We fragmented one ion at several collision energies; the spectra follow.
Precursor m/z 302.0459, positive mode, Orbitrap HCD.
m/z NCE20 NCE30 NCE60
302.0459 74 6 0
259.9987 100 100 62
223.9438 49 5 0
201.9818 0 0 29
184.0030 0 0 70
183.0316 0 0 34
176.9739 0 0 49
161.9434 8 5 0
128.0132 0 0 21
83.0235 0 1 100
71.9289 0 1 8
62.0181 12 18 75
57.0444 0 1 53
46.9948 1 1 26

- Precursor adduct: [M+H]+
- Which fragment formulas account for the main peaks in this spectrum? 83.0235 C3H3N2O+
- Provide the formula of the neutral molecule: C12H13Cl2N3O2
- Canonical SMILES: Cc1n[nH]c(=O)n1-c1cc(OC(C)C)c(Cl)cc1Cl
